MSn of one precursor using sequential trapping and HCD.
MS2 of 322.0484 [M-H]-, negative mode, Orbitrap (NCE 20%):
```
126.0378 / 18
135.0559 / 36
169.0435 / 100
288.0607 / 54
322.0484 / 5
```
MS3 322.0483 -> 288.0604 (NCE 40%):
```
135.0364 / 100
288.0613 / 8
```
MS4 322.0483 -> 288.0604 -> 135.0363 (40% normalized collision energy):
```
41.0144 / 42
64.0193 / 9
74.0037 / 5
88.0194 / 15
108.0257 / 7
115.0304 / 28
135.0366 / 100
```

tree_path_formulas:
C14H13FN3OS2- -(H2S)-> C14H11FN3OS-
Write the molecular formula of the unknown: C14H14FN3OS2. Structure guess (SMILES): N(C(=S)Nc1sc(C)c(C)c1C(N)=O)c1ccc(F)cc1.
